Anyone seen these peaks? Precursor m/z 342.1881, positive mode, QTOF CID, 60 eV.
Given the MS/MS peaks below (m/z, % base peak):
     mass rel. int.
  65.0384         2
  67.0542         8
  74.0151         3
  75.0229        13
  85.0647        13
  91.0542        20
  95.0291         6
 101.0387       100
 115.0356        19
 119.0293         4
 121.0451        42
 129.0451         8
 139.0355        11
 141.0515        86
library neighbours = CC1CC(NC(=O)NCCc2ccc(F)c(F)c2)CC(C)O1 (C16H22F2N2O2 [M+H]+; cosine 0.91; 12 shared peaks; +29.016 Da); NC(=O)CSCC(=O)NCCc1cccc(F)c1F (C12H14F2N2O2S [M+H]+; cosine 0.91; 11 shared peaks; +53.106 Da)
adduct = [M+H]+
candidate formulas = C15H26F3NO4 (-1.7 ppm), C18H25F2NO3 (+1.7 ppm), C13H29ClFN5S (-2.3 ppm), C17H27NO6 (-8.8 ppm), C13H23F4N5O (-8.9 ppm); 32 CHNOPSFCl formulas within 10 ppm
formula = C18H25F2NO3
diagnostic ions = 91.0542 = benzyl/tropylium
smiles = CC(NC(=O)C(OCC1CCCO1)C(C)C)c1ccc(F)c(F)c1
